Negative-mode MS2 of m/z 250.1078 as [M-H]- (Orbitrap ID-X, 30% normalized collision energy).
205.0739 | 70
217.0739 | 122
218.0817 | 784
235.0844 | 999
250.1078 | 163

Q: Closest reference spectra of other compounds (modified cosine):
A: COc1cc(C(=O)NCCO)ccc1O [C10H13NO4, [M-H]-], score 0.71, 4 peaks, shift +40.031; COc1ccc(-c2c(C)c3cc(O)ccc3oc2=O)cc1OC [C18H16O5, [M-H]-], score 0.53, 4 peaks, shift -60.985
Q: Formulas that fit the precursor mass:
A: C8H18ClN5O2 (+0.7 ppm), C7H18N5O3P (+1.4 ppm), C11H19F2NOS (-1.9 ppm), C14H18FNS (+2.7 ppm), C13H17NO4 (-2.7 ppm)
Q: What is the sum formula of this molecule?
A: C13H17NO4
Q: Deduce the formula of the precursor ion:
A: C13H16NO4-
Q: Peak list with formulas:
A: 235.0844 C12H13NO4-; 218.0817 C12H12NO3-; 217.0739 C12H11NO3-; 205.0739 C11H11NO3-
Q: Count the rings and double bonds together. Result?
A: 6
Q: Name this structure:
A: Alibendol
Q: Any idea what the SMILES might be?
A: C=CCc1cc(OC)c(O)c(C(=O)NCCO)c1
